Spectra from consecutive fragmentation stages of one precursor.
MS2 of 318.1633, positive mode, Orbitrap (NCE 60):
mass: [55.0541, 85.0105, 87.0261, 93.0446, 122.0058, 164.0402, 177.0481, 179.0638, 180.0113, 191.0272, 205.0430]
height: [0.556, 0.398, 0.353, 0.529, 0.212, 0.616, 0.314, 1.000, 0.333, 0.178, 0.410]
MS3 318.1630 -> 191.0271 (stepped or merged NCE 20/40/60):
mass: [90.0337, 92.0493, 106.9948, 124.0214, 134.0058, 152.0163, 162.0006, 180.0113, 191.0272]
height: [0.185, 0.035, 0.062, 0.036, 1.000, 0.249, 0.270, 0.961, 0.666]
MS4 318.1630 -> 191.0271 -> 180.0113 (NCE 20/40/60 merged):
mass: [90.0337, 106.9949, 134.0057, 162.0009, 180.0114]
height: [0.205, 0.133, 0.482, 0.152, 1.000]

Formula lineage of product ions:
C17H24N3OS+ -(C8H17N)-> C9H7N2OS+
Which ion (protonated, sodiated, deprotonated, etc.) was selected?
[M+H]+
Anyone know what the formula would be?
C17H23N3OS
Give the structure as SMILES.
c1cccn1-c1nc(CC)c(C(=O)NC2CCC(C)CC2)s1
Proper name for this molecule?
4-ETHYL-N-(4-METHYLCYCLOHEXYL)-2-(1H-PYRROL-1-YL)-1,3-THIAZOLE-5-CARBOXAMIDE
